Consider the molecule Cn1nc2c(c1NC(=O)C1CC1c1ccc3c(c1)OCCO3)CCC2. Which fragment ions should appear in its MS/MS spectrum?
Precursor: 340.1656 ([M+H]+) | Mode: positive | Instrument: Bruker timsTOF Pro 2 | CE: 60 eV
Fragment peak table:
big peaks [> 30 %]: 185.060 [C12H9O2+] 138.103 [C7H12N3+] 131.050 [C9H7O+] 119.050 [C8H7O+] 110.072 [C5H8N3+] 103.055 [C8H7+]
mid-size peaks [5–30 %]: 175.076 [C11H11O2+] 91.055 [C7H7+]
Ion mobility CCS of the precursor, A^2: 193.3
